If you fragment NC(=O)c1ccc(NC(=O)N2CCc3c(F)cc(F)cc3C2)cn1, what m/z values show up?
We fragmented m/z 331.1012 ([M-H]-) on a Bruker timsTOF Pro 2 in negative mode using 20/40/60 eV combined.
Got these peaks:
Big peaks [over 30%]: 136.052 331.101. Mid-size peaks [5 to 30%]: 93.047 119.025 121.041 166.048 288.096. Small peaks [up to 5%]: 141.052 146.041 152.031 162.031 164.031.
CCS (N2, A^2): 178.2
